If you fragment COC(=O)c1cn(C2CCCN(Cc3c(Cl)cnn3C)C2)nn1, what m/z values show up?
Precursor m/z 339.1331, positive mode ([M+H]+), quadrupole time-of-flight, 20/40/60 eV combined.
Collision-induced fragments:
84.0813 22 C5H10N+
129.0218 100 C5H6ClN2+
212.0954 25 C10H15ClN3+
CCS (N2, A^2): 249.5
